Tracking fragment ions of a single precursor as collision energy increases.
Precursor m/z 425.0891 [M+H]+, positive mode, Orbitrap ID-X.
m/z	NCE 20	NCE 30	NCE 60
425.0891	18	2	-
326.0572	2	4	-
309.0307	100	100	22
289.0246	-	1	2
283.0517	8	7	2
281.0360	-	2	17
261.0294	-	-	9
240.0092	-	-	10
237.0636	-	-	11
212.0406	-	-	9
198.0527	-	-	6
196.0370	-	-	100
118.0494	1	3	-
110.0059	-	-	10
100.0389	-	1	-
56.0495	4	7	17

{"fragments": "309.0307 C14H8F3N2OS+, 56.0495 C3H6N+", "formula": "C18H15F3N4O3S", "smiles": "Cc1nn(-c2cccc(C(F)(F)F)c2)c2sc(C(=O)NCC3CNC(=O)O3)cc12"}
